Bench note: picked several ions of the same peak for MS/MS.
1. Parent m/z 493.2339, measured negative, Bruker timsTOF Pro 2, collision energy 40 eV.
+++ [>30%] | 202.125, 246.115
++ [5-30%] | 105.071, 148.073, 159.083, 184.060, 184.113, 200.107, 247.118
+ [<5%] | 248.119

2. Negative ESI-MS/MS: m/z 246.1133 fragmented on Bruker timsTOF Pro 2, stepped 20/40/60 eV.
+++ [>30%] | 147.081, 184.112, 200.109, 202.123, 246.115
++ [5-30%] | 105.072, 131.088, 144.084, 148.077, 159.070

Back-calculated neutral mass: 247.1206 from 493.2339 as [2M-H]-, 247.1206 from 246.1133 as [M-H]-.
FORMULA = C14H17NO3
FRAGMENTS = from the [2M-H]- precursor, 246.115 C14H16NO3-; 202.125 C13H16NO-; 184.113 C13H14N-; 159.083 C11H11O-; 105.071 C8H9-
SMILES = C=CCN(CC(=O)O)C(=O)c1cc(C)cc(C)c1
